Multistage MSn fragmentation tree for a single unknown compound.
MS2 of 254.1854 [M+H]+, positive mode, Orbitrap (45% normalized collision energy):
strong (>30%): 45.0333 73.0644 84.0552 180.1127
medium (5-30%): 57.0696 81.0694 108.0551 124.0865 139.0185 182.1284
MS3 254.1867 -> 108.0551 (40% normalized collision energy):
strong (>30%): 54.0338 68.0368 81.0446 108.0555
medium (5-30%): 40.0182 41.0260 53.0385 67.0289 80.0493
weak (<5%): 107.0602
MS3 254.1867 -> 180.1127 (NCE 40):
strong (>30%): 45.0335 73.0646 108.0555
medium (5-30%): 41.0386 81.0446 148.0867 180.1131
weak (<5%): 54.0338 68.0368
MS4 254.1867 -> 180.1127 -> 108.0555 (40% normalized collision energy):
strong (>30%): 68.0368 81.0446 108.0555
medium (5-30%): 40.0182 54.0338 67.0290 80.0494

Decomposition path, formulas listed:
C13H24N3O2+ -(C8H18O2)-> C5H6N3+
C13H24N3O2+ -(C4H10O)-> C9H14N3O+ -(C4H8O)-> C5H6N3+
FORMULA: C13H23N3O2
SMILES: COCC(C)n1ccc(NC(=O)CC(C)(C)C)n1
